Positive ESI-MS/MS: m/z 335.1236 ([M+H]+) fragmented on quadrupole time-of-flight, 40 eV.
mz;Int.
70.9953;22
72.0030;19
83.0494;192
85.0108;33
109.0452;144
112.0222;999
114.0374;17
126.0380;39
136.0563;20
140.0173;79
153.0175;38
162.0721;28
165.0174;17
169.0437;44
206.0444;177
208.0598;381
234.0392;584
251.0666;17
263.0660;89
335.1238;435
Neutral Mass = 334.1151
Precursor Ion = C17H20FN2O2S+
Fragments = 263.0660 C13H12FN2OS+, 234.0392 C12H9FNOS+, 208.0598 C11H11FNS+, 206.0444 C11H9FNS+, 109.0452 C7H6F+, 83.0494 C5H7O+
Diagnostic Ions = 109.0452 = fluorobenzyl
Formula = C17H19FN2O2S
Rdbe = 9
Groups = amide; benzene ring; thiazole; aryl fluoride
Smiles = Cc1nc(Cc2ccc(F)cc2)sc1C(=O)NCC1CCOC1
